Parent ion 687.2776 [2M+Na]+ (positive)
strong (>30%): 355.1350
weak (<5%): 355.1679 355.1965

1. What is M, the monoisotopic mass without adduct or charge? 332.1449
2. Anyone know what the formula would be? C17H18F2N4O
3. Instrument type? Bruker timsTOF Pro 2
4. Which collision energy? 20/40/60 eV combined
5. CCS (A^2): 253.8
